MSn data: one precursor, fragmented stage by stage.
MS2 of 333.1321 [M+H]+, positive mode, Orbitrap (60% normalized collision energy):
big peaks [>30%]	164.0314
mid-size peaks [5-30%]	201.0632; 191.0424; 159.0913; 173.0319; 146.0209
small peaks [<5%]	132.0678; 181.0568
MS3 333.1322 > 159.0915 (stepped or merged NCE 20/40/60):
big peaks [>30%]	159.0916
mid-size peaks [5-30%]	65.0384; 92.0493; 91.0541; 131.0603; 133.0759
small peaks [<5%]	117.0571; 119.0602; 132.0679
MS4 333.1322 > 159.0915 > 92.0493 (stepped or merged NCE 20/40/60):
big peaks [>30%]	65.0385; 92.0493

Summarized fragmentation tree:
C17H16F3N4+ -(C7H5F3N2)-> C10H11N2+
{"formula": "C17H15F3N4", "smiles": "Cc1nc2ccccc2n1C1CN(c2cc(C(F)(F)F)ccn2)C1"}
